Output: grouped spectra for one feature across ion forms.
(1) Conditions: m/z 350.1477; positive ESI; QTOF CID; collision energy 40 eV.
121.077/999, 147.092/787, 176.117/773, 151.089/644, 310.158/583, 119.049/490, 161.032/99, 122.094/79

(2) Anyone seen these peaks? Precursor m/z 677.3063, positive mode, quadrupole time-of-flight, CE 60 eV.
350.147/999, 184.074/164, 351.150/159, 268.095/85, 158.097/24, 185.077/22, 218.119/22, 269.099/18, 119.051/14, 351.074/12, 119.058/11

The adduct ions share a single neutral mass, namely 327.1585 from 350.1477 as [M+Na]+; 327.1585 from 677.3063 as [2M+Na]+.
Which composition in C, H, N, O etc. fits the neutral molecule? C18H21N3O3. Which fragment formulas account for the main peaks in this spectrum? from the [2M+Na]+ precursor, 350.147 C18H21N3NaO3+; 184.074 C10H11NNaO+. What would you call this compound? (2R,3S)-3-(3-cyclopropyl-1,2,4-oxadiazol-5-yl)-2-methyl-4-(2-methylbenzoyl)morpholine. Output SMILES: Cc1ccccc1C(=O)N1CCOC(C)C1c1nc(C2CC2)no1.
